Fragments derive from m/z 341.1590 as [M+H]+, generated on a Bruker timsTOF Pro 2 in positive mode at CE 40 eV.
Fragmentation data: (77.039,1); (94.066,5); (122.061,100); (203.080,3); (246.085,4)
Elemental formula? C16H19F3N4O. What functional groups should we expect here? amide; piperidine; imidazole; trifluoromethyl. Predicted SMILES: Cc1ccn(C)c1C(=O)N1CCCC(c2ncc(C(F)(F)F)[nH]2)C1.
